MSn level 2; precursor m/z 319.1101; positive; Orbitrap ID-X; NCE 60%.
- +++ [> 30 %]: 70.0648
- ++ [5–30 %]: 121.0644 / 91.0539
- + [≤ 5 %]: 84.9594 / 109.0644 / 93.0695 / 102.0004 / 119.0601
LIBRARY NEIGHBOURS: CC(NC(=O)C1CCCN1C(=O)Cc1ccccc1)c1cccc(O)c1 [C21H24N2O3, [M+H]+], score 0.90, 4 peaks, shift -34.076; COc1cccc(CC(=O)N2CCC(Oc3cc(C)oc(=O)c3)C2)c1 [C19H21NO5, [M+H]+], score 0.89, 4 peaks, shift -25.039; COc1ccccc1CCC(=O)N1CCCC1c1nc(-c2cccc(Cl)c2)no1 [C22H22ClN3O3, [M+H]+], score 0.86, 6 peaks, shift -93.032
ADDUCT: [M+H]+
FORMULA: C16H18N2O3S
PRECURSOR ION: C16H19N2O3S+
DIAGNOSTIC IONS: 91.0539 = benzyl/tropylium; 70.0648 = pyrrolinium (proline/pyrrolidine immonium)
GROUPS: amide, methoxy, benzene ring, pyrrolidine, thiazole
SMILES: COc1ccccc1CC(=O)N1CCC(Oc2nccs2)C1
